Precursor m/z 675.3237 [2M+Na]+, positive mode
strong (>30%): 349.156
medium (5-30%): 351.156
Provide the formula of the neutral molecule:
C16H26N2O3S
Ion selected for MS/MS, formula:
C32H52N4NaO6S2+
MS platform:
Bruker timsTOF Pro 2
Which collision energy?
20 eV
Collision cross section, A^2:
265.9
